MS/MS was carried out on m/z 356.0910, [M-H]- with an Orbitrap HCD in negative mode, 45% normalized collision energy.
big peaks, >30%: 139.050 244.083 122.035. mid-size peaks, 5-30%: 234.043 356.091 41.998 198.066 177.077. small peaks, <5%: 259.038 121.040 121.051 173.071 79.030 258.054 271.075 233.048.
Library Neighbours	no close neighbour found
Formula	C17H16ClN5O2
Fragments	244.083 C11H10N5O2-, 198.066 C11H8N3O-, 122.035 C5H4N3O-, 121.040 C6H5N2O-, 41.998 CNO-
Diagnostic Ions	41.998 = cyanate
Rdbe	12
Smiles	Cc1cc(NC(=O)c2ccccc2Cl)n(-c2nc(=O)c(C)c(C)[nH]2)n1
